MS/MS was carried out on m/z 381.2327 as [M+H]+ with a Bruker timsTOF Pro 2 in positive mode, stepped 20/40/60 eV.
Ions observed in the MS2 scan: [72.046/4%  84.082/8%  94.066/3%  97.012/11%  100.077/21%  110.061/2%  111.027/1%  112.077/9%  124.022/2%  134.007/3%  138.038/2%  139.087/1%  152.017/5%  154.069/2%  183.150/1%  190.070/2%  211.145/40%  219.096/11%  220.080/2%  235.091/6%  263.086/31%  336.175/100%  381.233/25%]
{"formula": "C19H32N4O2S", "fragments": "336.175 C17H26N3O2S+; 263.086 C13H15N2O2S+; 211.145 C11H19N2O2+", "smiles": "CCN(CC)C(=O)N1CCCC(C(=O)NCC(c2cccs2)N(C)C)C1"}
